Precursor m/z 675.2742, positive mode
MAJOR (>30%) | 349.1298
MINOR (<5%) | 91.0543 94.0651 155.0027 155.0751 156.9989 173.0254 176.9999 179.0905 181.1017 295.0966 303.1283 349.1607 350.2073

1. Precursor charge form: [2M+Na]+
2. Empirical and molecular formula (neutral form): C22H18N2O
3. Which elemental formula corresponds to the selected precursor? C44H36N4NaO2+
4. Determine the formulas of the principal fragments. 349.1298 C22H18N2NaO+
5. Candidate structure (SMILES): C(#N)c1cccc(C(=O)N2CCCC2c2cccc3ccccc23)c1
6. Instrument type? Bruker timsTOF Pro 2
7. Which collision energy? 60 eV
8. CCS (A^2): 245.5
